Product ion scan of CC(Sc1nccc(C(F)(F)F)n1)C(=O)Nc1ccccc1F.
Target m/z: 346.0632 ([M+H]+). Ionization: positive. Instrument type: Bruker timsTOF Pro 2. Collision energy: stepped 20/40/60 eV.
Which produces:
[128.032,0.07]
[147.018,0.04]
[148.038,0.21]
[149.033,0.03]
[181.006,0.07]
[207.021,1.00]
[209.016,0.05]
[235.015,0.31]
CCS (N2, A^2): 172.4
